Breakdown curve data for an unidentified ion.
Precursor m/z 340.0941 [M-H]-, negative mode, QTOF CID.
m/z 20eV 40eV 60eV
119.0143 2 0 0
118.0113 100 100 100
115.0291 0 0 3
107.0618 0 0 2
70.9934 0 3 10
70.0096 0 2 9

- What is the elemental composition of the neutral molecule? C15H17F2N3O2S
- Inferred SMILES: c1(C(F)F)cc(C(C)(C)NC(=O)c2sc(C3CC3)nc2C)no1
- Compound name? 2-cyclopropyl-N-{2-[5-(difluoromethyl)-1,2-oxazol-3-yl]propan-2-yl}-4-methyl-1,3-thiazole-5-carboxamide
